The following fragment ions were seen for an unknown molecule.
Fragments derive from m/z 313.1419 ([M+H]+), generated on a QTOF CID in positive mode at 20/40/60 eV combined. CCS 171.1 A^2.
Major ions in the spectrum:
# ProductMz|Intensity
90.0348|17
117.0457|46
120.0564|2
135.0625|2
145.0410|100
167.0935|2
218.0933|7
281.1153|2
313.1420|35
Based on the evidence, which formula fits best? C15H16N6O2. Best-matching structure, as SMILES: COC1CC(c2ncn[nH]2)N(C(=O)c2cccc3[nH]ncc23)C1.
